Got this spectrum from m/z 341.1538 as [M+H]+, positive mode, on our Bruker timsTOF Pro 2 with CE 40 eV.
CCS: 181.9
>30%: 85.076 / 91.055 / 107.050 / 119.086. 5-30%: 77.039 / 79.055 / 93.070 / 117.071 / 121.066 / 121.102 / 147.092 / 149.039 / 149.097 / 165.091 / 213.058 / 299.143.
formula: C16H24N2O4S
groups: amide; methoxy; sulfonamide; benzene ring; piperazine
smiles: COc1ccc(C(C)C)cc1S(=O)(=O)N1CCN(C(C)=O)CC1
